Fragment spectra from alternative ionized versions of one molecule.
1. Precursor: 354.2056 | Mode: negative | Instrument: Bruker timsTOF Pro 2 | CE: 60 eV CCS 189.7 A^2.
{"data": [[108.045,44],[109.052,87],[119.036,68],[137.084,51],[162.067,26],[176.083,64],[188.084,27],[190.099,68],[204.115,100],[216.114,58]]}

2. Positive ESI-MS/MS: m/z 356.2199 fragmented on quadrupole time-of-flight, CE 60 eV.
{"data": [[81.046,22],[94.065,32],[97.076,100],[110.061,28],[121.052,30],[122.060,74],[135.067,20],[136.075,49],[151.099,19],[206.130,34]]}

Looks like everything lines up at 355.2129 from 354.2056 as [M-H]-, 355.2126 from 356.2199 as [M+H]+ neutral.
1. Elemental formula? C18H25N7O
2. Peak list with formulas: from the [M+H]+ precursor, 206.130 C11H16N3O+, 151.099 C7H11N4+, 135.067 C6H7N4+, 121.052 C5H5N4+, 81.046 C4H5N2+
3. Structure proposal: CCNc1nccnc1N1CCC(c2cc(O)nc(N3CCCC3)n2)C1
4. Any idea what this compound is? 6-{1-[3-(ethylamino)pyrazin-2-yl]pyrrolidin-3-yl}-2-(pyrrolidin-1-yl)pyrimidin-4-ol
